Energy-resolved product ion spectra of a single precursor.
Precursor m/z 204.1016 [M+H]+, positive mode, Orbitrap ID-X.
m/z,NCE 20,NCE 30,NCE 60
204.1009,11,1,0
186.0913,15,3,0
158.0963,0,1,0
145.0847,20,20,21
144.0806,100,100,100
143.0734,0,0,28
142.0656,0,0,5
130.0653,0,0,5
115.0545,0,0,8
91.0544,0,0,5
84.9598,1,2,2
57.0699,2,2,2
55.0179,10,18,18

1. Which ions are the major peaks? 186.0913 C12H12NO+, 144.0806 C10H10N+, 143.0734 C10H9N+, 55.0179 C3H3O+
2. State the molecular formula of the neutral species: C12H13NO2
3. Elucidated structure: Cc1ccc2c(CCC(=O)O)c[nH]c2c1
